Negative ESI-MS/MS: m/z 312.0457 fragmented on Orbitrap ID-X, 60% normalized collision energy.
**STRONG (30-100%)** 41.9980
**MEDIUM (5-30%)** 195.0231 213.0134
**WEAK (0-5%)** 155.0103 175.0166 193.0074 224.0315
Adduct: [M-H]-
Formula: C12H9F6NO2
Fragments: 213.0134 C8H3F6-; 195.0231 C8H4F5-; 41.9980 CNO-
Smiles: FC(F)(F)c1cc(C2OC(=O)NC2C)cc(C(F)(F)F)c1
